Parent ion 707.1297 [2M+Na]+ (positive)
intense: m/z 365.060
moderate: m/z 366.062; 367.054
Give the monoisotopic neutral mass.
342.0706
Formula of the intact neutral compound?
C17H15ClN4S
Exercise: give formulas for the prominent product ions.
365.060 C17H15ClN4NaS+
Which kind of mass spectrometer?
Bruker timsTOF Pro 2
Which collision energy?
stepped 20/40/60 eV
CCS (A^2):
260.6
